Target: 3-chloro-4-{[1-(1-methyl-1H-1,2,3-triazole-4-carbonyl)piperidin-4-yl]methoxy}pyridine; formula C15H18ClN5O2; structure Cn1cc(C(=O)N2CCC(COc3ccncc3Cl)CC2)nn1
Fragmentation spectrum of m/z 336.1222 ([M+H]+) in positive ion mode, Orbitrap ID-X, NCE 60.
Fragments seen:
42.034:39 56.049:2 68.049:2 79.054:2 81.069:2 82.028:16 83.060:2 84.044:12 94.065:2 96.080:6 98.096:42 108.080:2 110.035:16 128.045:100 130.005:18 138.091:2 207.124:16
